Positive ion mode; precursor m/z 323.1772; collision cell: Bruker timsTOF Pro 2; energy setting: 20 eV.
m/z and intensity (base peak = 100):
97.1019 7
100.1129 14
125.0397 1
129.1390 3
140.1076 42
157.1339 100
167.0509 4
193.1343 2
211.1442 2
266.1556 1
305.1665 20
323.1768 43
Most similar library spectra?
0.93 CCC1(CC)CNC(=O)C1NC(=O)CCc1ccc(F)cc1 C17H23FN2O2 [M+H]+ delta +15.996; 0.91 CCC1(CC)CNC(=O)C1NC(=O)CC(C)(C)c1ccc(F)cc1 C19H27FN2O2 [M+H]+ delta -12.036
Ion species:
[M+H]+
Which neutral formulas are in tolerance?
C17H23FN2O3 (+2.0 ppm), C10H26N8S2 (-7.0 ppm), C17H26ClF3 (+7.5 ppm); 28 CHNOPSFCl formulas within 10 ppm
Composition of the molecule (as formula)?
C17H23FN2O3
Predicted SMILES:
CCC1(CC)CNC(=O)C1NC(=O)CCOc1ccccc1F
